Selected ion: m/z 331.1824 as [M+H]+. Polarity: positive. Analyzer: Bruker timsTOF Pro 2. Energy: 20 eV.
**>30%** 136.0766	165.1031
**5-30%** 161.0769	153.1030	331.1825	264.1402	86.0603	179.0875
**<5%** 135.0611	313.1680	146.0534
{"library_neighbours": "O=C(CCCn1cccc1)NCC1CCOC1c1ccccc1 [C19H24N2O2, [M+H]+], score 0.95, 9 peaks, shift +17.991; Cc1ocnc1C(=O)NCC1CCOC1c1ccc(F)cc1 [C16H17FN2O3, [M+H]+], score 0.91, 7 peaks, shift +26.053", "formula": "C19H23FN2O2", "fragments": "264.1402 C15H19FNO2+, 179.0875 C11H12FO+, 161.0769 C11H10F+, 86.0603 C4H8NO+", "smiles": "O=C(CCCn1cccc1)NCC1CCOC1c1ccc(F)cc1", "name": "N-{[(2R,3S)-2-(4-fluorophenyl)oxolan-3-yl]methyl}-4-(1H-pyrrol-1-yl)butanamide"}
